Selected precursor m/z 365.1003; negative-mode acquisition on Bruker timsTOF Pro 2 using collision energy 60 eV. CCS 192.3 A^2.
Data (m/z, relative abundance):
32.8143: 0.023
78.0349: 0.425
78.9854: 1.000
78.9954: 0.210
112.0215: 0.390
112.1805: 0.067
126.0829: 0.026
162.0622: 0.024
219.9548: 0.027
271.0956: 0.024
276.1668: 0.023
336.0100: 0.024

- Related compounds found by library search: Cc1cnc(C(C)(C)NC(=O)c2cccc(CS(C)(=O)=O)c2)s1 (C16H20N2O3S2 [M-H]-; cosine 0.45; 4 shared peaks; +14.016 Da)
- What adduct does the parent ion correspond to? [M-H]-
- What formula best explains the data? C17H22N2O3S2
- In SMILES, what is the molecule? Cc1ccc(S(C)(=O)=O)cc1C(=O)NC(C)(C)c1nc(C)c(C)s1
- Can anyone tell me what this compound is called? N-[2-(4,5-dimethyl-1,3-thiazol-2-yl)propan-2-yl]-5-methanesulfonyl-2-methylbenzamide
